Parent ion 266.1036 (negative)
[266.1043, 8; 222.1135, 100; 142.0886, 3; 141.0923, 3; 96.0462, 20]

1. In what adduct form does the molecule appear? [M-H]-
2. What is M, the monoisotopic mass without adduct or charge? 267.1107
3. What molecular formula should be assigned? C13H17NO5
4. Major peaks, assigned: 222.1135 C12H16NO3-; 96.0462 C5H6NO-
5. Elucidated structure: CC1(C(=O)NCc2ccc(C(=O)O)o2)CCCOC1
6. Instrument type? Bruker timsTOF Pro 2
7. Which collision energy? 20 eV
8. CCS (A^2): 171.1
